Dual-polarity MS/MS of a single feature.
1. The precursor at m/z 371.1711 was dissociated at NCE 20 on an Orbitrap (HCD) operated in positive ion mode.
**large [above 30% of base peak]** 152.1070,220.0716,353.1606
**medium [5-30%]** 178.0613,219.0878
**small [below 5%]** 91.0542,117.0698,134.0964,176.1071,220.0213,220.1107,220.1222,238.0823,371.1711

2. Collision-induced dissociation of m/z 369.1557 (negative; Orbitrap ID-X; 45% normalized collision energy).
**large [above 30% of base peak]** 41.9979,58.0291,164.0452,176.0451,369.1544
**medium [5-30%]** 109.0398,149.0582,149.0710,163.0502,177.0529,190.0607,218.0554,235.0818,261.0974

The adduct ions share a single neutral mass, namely 370.1638 from 371.1711 as [M+H]+, 370.1630 from 369.1557 as [M-H]-.
1. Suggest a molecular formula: C19H22N4O4
2. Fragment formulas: from the [M+H]+ precursor, 353.1606 C19H21N4O3+; 220.0716 C10H10N3O3+; 219.0878 C10H11N4O2+; 178.0613 C8H8N3O2+; 152.1070 C9H14NO+
3. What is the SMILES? Cc1[nH]c2cc(=O)[nH]n2c(=O)c1CCC(=O)NC(CO)Cc1ccccc1
